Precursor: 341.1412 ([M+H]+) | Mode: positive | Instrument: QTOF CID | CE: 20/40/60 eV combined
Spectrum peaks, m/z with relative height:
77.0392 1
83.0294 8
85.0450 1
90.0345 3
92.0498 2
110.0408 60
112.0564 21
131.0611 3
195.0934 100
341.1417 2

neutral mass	340.1336
precursor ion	C18H18FN4O2+
fragments	195.0934 C10H12FN2O+, 112.0564 C6H7FN+, 110.0408 C6H5FN+
formula	C18H17FN4O2
groups	tertiary amine; benzene ring; pyridine; morpholine; aryl fluoride
smiles	Fc1cncc(CN2CCOCC2c2nc(-c3ccccc3)no2)c1
